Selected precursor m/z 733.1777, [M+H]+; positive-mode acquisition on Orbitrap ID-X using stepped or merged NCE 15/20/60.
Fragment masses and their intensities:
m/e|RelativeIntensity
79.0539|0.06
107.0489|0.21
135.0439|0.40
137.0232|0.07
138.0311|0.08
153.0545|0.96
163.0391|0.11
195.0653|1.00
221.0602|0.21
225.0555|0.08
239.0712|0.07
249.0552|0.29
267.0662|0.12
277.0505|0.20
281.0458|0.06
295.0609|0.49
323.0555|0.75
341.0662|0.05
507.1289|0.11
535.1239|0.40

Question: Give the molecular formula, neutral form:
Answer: C37H32O16
Question: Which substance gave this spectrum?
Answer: 9'-Methyl lithospermate B
Question: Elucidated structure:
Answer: C(=CC(=O)OC(Cc1ccc(O)c(O)c1)C(=O)OC)c1ccc(O)c2c1C(C(=O)OC(Cc1ccc(O)c(O)c1)C(=O)O)C(c1ccc(O)c(O)c1)O2
